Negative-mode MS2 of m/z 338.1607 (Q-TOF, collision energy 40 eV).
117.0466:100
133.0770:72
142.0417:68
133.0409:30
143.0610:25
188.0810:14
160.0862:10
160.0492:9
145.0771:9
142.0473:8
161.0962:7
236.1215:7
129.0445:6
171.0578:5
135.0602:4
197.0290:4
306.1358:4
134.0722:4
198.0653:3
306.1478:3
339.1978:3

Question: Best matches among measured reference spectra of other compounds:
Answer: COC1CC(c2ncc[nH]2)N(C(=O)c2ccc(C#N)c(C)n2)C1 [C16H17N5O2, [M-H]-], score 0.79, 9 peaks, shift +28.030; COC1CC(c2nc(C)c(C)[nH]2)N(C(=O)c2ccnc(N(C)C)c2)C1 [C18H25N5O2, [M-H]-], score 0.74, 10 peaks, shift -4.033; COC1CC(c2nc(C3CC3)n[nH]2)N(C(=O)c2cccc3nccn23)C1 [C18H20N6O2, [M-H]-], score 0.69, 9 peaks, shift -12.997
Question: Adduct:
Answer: [M-H]-
Question: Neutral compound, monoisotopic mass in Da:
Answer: 339.1695
Question: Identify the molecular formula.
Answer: C18H21N5O2
Question: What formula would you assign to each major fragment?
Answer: 188.0810 C10H10N3O-, 160.0862 C9H10N3-, 145.0771 C9H9N2-, 143.0610 C9H7N2-, 142.0417 C8H4N3-, 133.0770 C8H9N2-, 133.0409 C7H5N2O-, 117.0466 C7H5N2-
Question: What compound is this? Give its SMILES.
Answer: C(=O)(c1cc(C)c(C#N)cn1)N1CC(OC)CC1c1nc(C)c(C)[nH]1
